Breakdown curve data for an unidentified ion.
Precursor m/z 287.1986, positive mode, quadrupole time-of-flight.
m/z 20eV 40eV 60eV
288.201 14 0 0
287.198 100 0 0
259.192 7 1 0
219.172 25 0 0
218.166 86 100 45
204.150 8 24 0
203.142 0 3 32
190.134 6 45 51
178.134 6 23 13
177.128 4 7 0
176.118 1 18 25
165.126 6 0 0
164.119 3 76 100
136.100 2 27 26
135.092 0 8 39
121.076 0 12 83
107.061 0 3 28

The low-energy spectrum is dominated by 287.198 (C15H23N6+), the high-energy spectrum by 164.119 (C9H14N3+).
Adduct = [M+H]+
Formula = C15H22N6
Smiles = CCc1cc(N2CCCC(n3ccnn3)C2)nc(CC)n1
